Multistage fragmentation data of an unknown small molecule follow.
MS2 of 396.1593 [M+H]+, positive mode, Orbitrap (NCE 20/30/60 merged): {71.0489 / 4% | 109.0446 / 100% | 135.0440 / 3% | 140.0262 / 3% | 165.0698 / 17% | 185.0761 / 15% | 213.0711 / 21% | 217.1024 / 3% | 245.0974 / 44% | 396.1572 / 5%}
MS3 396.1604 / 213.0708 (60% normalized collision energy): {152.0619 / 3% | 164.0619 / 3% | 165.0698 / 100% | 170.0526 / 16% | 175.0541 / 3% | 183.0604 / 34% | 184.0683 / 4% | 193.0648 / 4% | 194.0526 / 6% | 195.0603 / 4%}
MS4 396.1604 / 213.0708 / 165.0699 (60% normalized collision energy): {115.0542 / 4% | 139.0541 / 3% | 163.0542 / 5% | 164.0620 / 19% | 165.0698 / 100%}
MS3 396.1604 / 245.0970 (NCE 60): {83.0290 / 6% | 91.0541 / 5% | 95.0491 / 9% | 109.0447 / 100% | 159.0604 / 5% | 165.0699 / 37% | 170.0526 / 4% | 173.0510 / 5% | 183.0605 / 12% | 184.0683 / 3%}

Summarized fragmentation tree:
C23H23FNO4+, minus C9H13NO3 gives C14H10FO+, minus CHFO gives C13H9+
C23H23FNO4+, minus C8H9NO2 gives C15H14FO2+
- What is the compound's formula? C23H22FNO4
- Report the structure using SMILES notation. COc1cccc(CNCc2ccc(C(=O)O)cc2)c1OCc1ccccc1F
